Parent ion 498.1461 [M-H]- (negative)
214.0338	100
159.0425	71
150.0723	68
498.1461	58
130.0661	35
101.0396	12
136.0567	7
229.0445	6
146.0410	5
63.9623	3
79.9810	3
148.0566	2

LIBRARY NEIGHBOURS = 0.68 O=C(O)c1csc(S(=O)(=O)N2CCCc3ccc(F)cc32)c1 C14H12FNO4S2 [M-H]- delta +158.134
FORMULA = C23H25F4N3O3S
FRAGMENTS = 214.0338 C9H9FNO2S-, 159.0425 C8H6F3-, 150.0723 C9H9FN-
RDBE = 11
CLASS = Organic acids and derivatives > Carboxylic acids and derivatives > Amino acids, peptides, and analogues
GROUPS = amide; secondary amine; sulfonamide; benzene ring; pyrrolidine; trifluoromethyl; aryl fluoride
NAME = PFI-2
SMILES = O=C(C(Cc1cccc(C(F)(F)F)c1)NS(=O)(=O)c1cc(F)c2c(c1)CCNC2)N1CCCC1
INSTRUMENT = Orbitrap ID-X, MSn scans merged into one pseudo-MS2
COLLISION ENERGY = merged NCE 20/40/45/60
